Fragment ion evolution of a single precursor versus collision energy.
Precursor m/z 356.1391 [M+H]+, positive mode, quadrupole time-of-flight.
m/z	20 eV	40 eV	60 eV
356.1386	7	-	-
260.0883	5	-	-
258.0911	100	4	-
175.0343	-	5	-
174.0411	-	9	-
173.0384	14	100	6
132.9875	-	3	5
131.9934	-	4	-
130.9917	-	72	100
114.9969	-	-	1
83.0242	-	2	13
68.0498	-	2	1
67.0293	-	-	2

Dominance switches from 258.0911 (C10H16N3O3S+) to 130.9917 (C3H3N2O2S+) across the collision energy range.
Question: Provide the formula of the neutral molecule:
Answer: C14H21N5O4S
Question: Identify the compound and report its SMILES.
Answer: CCc1noc(C2CC(O)CN2S(=O)(=O)c2cnn(C(C)C)c2)n1
Question: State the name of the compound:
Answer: (3S,5R)-5-(3-ethyl-1,2,4-oxadiazol-5-yl)-1-{[1-(propan-2-yl)-1H-pyrazol-4-yl]sulfonyl}pyrrolidin-3-ol
